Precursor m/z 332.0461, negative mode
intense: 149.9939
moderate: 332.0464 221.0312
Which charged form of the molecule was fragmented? [M-H]-. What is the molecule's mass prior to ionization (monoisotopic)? 333.0530. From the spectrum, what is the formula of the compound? C11H13F2N5OS2. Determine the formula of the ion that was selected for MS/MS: C11H12F2N5OS2-. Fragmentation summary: 221.0312 C6H7F2N4OS-, 149.9939 C3H2F2N3S-. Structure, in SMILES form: CCN(CCc1nccs1)C(=O)Nc1nnc(C(F)F)s1. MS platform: Bruker timsTOF Pro 2. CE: 20 eV. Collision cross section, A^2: 174.4.
